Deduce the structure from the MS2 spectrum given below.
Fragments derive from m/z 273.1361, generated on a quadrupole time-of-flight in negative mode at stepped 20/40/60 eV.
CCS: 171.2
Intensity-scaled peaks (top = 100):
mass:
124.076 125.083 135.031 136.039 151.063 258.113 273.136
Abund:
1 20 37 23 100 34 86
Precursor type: [M-H]-
What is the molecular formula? C14H18N4O2
Structural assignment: COC(C(=O)Nc1nnc(C(C)C)[nH]1)c1ccccc1
